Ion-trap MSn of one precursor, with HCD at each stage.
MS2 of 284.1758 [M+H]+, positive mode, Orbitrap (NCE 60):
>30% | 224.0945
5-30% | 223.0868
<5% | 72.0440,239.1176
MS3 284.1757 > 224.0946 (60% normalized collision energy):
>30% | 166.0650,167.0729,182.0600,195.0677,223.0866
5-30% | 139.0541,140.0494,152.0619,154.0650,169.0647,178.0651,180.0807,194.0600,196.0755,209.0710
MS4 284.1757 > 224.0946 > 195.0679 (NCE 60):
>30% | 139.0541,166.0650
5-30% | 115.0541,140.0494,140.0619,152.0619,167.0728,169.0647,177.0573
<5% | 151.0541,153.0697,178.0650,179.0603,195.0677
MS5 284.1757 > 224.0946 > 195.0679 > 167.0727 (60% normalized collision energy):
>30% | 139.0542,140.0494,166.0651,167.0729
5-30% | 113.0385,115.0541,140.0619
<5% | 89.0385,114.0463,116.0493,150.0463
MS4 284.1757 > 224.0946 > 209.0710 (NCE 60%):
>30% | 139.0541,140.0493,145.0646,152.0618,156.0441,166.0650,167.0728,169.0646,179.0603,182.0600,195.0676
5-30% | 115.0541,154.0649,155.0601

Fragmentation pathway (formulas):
C17H22N3O+ -(C3H10N)-> C14H12N2O+ -(CH3N)-> C13H9NO+ -(CO)-> C12H9N+
C17H22N3O+ -(C3H10N)-> C14H12N2O+ -(CH3)-> C13H9N2O+
formula: C17H21N3O
class: Benzenoids > Benzene and substituted derivatives > Biphenyls and derivatives
smiles: CN(C)C(=O)Nc1cccc(-c2ccc(N(C)C)cc2)c1
name: Atglistatin
